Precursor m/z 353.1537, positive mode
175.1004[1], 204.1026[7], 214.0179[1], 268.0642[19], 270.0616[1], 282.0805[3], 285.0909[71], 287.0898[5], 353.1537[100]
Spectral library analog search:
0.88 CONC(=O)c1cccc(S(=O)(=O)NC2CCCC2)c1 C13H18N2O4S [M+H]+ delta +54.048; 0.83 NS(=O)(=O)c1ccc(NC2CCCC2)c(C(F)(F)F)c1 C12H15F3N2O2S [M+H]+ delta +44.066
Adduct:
[M+H]+
From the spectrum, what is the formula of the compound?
C17H24N2O4S
Q: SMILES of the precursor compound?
COc1ccc(C(=O)N2CCCC2)cc1S(=O)(=O)NC1CCCC1
Instrument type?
Bruker timsTOF Pro 2
Collision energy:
20 eV
CCS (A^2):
189.6
